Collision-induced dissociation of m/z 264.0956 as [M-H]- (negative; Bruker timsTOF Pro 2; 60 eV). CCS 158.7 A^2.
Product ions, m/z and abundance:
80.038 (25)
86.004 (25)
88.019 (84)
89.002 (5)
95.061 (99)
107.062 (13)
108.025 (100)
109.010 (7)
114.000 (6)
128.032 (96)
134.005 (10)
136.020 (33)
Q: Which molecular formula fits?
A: C13H13F2N3O
Q: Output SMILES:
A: CCc1nccn1CC(=O)Nc1cc(F)ccc1F
